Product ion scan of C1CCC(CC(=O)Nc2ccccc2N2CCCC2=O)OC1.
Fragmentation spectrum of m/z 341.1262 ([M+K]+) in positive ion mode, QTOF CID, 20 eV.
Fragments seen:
'341.1271','0.30';'323.1163','0.65';'292.0739','0.05';'169.0055','1.00';'155.1184','0.28';'138.0921','0.05';'126.0916','0.03';'96.0815','0.03'
CCS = 177.8
